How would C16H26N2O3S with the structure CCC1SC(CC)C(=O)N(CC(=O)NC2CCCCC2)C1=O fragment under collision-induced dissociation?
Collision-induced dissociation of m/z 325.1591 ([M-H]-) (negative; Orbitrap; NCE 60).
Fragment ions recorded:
# 5-30%
69.0341 [C4H5O-], 72.0034 [C3H4S-], 98.9906 [C4H3OS-], 101.0062 [C4H5OS-], 122.0245 [C6H4NO2-], 136.0764 [C8H10NO-], 148.0764 [C9H10NO-], 151.0634 [C8H9NO2-], 155.1186 [C8H15N2O-], 255.1174 [C12H19N2O2S-]
# above 30% of base peak
41.9980 [CNO-], 73.0112 [C3H5S-], 115.0583 [C6H11S-], 137.0478 [C7H7NO2-], 143.0532 [C7H11OS-], 152.0713 [C8H10NO2-], 153.1029 [C8H13N2O-], 166.0870 [C9H12NO2-], 181.0979 [C9H13N2O2-], 267.0811 [C12H15N2O3S-]
